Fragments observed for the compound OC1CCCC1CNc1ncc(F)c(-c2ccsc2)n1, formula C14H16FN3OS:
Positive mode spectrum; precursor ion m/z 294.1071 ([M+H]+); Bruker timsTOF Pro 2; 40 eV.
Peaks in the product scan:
79.055:5  81.071:8  151.997:2  179.008:13  181.023:3  196.034:23  208.034:100
Collision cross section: 165.8
